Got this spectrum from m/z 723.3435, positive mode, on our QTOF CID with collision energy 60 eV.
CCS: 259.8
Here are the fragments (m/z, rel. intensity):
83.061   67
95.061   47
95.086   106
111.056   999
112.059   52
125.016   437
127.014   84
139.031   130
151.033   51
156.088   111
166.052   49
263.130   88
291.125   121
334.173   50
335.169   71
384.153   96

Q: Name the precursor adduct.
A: [2M+H]+
Q: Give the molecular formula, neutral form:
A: C18H24ClN5O
Q: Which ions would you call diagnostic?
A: 125.016 = chlorobenzyl
Q: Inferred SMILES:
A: NCCn1cc(C(=O)NCC2(c3ccc(Cl)cc3)CCCCC2)nn1
